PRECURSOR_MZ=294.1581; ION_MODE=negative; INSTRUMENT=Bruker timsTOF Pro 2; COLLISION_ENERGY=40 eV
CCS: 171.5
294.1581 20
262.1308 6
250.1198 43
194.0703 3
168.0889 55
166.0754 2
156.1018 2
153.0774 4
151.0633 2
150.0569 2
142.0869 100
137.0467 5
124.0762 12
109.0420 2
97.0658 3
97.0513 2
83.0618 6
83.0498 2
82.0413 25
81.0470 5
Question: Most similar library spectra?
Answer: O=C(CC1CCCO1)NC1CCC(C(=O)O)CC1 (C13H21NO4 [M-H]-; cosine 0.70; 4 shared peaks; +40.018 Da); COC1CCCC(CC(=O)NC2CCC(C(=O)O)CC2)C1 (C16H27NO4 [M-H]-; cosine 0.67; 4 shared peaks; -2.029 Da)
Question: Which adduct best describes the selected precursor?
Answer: [M-H]-
Question: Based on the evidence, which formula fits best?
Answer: C13H21N5O3
Question: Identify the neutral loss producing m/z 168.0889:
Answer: C7H10O2
Question: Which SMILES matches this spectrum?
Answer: COC1CCCCN(CC(=O)NCc2cnnn2C)C1=O
